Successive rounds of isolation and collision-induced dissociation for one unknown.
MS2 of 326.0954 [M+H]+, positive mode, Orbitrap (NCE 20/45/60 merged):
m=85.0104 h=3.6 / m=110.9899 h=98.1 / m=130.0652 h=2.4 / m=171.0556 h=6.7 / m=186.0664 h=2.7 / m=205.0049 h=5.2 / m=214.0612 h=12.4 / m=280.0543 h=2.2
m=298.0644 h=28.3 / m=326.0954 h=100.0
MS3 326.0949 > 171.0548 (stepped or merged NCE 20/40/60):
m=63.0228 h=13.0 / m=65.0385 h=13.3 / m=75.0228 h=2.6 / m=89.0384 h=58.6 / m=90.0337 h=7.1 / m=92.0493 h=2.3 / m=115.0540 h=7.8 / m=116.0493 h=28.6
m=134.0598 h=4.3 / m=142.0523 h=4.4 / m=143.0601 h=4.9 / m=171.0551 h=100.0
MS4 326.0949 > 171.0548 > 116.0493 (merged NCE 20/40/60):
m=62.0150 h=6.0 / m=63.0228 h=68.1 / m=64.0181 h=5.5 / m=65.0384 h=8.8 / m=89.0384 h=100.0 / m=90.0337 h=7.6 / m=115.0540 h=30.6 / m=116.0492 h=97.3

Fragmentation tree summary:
C17H16N3O2S+ -(C7H9NOS)-> C10H7N2O+ -(C2HNO)-> C8H6N+
Formula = C17H15N3O2S
Name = N-[3-(6-ethoxypyridazin-3-yl)phenyl]thiophene-2-carboxamide
Smiles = CCOc1ccc(-c2cccc(NC(=O)c3cccs3)c2)nn1
